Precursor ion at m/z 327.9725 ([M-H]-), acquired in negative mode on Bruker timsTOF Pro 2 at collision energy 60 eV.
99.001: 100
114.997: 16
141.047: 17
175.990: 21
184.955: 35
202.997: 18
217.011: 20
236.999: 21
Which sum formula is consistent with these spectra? C12H9Cl2N3O2S. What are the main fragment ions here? 184.955 C8H3Cl2O-. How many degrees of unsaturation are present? 9. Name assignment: 2-[2-(2,3-dichlorophenyl)acetamido]-1,3-thiazole-4-carboxamide. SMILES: NC(=O)c1csc(NC(=O)Cc2cccc(Cl)c2Cl)n1.
